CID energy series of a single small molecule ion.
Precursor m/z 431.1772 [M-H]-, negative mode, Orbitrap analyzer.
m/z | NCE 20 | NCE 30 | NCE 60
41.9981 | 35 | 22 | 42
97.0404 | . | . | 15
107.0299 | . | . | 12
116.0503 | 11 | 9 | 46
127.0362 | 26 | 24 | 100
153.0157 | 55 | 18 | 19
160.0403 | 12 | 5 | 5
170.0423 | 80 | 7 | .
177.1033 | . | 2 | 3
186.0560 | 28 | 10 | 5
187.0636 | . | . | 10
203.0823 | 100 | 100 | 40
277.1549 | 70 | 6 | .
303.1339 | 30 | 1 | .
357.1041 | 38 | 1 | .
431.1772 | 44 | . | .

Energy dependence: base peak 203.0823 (C11H11N2O2-) at low CE -> 127.0362 (C7H5F2-) at high CE.
Fragments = 303.1339 C16H19N2O4-, 277.1549 C15H21N2O3-, 203.0823 C11H11N2O2-, 187.0636 C11H9NO2-, 186.0560 C11H8NO2-, 170.0423 C8H6F2NO-, 160.0403 C9H6NO2-, 153.0157 C8H3F2O-
Formula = C23H26F2N2O4
Class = Amino acids, peptides, and analogues
Smiles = CC(NC(=O)Cc1cc(F)cc(F)c1)C(=O)NC(C(=O)OC(C)(C)C)c1ccccc1
Name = dapt
